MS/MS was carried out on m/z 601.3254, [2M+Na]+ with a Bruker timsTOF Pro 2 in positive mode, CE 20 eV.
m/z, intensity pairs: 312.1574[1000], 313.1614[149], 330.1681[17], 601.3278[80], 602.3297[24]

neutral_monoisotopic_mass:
289.1678
What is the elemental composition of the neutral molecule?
C17H23NO3
Exercise: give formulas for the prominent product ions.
312.1574 C17H23NNaO3+
